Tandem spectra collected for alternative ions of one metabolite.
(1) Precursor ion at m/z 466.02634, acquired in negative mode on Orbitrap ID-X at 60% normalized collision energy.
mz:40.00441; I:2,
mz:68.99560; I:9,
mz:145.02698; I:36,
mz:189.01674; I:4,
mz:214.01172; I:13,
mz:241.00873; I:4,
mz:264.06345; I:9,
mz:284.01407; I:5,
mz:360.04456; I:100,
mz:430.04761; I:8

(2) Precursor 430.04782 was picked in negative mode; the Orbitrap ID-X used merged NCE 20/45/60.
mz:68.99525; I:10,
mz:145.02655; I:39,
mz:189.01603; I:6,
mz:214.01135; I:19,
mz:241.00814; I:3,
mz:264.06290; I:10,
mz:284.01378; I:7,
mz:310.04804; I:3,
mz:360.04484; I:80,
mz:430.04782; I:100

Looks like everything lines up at 431.0569 from 466.02634 as [M+Cl]-; 431.0551 from 430.04782 as [M-H]- neutral.
{"formula": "C17H10F9NO2", "fragments": "from the [M-H]- precursor, 145.02655 C7H4F3-; 68.99525 CF3-", "smiles": "c1cc(C(F)(F)F)ccc1C(=O)Nc1ccc(C(O)(C(F)(F)F)C(F)(F)F)cc1"}
